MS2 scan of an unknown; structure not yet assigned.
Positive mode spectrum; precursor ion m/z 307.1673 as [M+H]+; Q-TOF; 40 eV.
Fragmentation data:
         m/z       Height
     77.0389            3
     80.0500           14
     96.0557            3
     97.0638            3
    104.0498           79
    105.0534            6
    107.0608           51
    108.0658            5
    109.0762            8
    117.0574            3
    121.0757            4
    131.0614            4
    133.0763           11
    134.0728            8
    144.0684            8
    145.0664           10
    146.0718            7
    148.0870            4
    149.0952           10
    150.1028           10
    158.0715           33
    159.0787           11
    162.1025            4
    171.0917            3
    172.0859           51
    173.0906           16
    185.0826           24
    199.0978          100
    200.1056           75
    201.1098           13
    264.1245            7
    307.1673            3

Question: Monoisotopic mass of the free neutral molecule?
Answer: 306.1593
Question: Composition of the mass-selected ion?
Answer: C17H19N6+
Question: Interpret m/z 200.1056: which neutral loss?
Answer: C6H7N2
Question: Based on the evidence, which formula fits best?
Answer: C17H18N6
Question: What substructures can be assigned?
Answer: tertiary amine, benzene ring
Question: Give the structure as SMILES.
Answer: Cc1cnc(CN2CCn3c(nnc3-c3ccccc3)C2)cn1
